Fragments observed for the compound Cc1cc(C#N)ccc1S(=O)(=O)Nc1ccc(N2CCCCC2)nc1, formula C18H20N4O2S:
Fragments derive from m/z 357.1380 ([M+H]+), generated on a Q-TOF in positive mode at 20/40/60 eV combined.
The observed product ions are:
80.0502 : 4 [C5H6N+]
93.0453 : 2 [C5H5N2+]
94.0531 : 4 [C5H6N2+]
107.0608 : 14 [C6H7N2+]
108.0604 : 7
121.0702 : 13
122.0785 : 3
134.0719 : 36 [C7H8N3+]
135.0835 : 8
148.0876 : 4 [C8H10N3+]
149.1044 : 6
150.1155 : 33 [C9H14N2+]
176.1186 : 3 [C10H14N3+]
177.1266 : 92
357.1390 : 100 [C18H21N4O2S+]
Ion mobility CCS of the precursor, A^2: 193.0
